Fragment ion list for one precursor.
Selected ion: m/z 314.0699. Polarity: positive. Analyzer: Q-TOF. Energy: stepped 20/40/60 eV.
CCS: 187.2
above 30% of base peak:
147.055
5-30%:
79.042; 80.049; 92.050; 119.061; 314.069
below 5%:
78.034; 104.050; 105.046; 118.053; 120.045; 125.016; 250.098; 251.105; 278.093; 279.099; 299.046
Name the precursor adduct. [M+H]+. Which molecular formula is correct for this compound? C16H12ClN3O2. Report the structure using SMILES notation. Cc1ccc(Cl)cc1NC(=O)c1cc(-c2ccncc2)on1.
